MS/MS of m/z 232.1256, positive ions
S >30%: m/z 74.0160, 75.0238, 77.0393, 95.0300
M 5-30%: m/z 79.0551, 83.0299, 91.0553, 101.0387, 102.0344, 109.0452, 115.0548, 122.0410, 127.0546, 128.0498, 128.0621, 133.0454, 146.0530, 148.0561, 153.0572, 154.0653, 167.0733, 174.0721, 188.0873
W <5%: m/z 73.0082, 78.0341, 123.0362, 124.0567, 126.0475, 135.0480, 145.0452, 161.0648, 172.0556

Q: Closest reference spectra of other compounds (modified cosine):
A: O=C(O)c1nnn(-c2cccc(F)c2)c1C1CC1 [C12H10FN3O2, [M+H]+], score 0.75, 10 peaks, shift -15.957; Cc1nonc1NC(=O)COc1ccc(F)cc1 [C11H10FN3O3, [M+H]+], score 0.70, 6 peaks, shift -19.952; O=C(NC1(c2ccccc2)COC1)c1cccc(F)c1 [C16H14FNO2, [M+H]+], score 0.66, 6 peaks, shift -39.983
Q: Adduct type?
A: [M+H-H2O]+
Q: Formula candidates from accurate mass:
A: C15H20ClN (+1.9 ppm), C12H21ClFNO (-2.7 ppm), C13H19N3S (-4.3 ppm), C13H16FN3O (+4.6 ppm); 9 CHNOPSFCl formulas within 10 ppm
Q: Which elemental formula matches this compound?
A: C13H16FN3O
Q: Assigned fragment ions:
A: 95.0300 C6H4F+, 77.0393 C6H5+, 75.0238 C6H3+
Q: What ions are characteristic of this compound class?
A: 109.0452 = fluorobenzyl, 77.0393 = phenyl
Q: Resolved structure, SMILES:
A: c1cccc(-n2cc(CC(C)(O)CC)nn2)c1F
Q: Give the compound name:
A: 1-[1-(2-fluorophenyl)-1H-1,2,3-triazol-4-yl]-2-methylbutan-2-ol
Q: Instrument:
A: Bruker timsTOF Pro 2
Q: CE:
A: 60 eV
